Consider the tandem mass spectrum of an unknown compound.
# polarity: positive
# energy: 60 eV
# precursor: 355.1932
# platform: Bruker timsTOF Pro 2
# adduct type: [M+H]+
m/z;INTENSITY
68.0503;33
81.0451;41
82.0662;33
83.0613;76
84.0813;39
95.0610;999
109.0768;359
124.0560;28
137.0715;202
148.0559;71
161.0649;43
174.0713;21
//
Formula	C20H23FN4O
Smiles	Cn1cncc1CCC(=O)N1CCC(c2c[nH]c3cc(F)ccc23)CC1
Name	1-[4-(6-fluoro-1H-indol-3-yl)piperidin-1-yl]-3-(1-methyl-1H-imidazol-5-yl)propan-1-one
